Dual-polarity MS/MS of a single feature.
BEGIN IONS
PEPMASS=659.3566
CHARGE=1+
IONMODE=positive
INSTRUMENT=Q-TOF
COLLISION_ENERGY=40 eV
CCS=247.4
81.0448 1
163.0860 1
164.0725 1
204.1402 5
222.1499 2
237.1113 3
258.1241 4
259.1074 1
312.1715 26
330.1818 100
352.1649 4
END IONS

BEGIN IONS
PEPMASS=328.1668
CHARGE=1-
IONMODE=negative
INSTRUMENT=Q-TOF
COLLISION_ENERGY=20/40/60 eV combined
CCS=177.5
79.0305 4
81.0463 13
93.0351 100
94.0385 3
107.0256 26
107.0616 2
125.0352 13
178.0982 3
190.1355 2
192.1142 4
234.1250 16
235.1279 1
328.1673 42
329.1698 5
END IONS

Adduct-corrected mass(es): 329.1747 from 659.3566 as [2M+H]+, 329.1741 from 328.1668 as [M-H]-.
formula	C18H23N3O3
fragments	from the [2M+H]+ precursor, 330.1818 C18H24N3O3+, 312.1715 C18H22N3O2+, 258.1241 C14H16N3O2+, 204.1402 C13H18NO+
smiles	CC1(C)CN(C(=O)Cc2ccn[nH]2)CC(COc2ccccc2)O1
name	1-[2,2-dimethyl-6-(phenoxymethyl)morpholin-4-yl]-2-(1H-pyrazol-5-yl)ethan-1-one
